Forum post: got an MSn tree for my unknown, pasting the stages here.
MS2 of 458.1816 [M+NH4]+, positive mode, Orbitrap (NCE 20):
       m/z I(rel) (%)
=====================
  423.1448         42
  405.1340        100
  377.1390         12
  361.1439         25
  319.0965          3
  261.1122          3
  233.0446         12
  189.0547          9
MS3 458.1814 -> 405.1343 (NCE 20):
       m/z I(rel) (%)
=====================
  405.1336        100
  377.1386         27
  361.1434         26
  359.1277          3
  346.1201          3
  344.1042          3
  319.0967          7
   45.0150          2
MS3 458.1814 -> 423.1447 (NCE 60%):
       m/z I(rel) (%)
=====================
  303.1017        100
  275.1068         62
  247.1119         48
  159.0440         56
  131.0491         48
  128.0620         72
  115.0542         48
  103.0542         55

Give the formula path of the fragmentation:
C24H28NO8+ -(H7NO2)-> C24H21O6+
C24H28NO8+ -(H5NO)-> C24H23O7+
Assigned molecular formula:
C24H24O8
Natural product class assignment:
Polyketides / Aromatic polyketides / Depsidones
Name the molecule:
Auranticin A
Give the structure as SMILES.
C(O)c1c(O)cc(C(C)=CC(=O)O)c2c1Oc1c(C(C)=CC)cc(OC)c(C)c1OC2=O
